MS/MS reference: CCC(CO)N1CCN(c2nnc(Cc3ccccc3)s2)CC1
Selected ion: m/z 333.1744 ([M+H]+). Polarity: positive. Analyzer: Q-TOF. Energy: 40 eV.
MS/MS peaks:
Ion m/z   I
91.0546   15
111.0796  3
116.0498  8
116.1074  8
129.0490  3
133.0762  3
152.1183  3
175.0338  7
177.0484  4
183.0696  3
191.0641  3
192.0594  12
218.0751  100
244.0910  33
259.1006  3
261.1172  88
333.1752  12
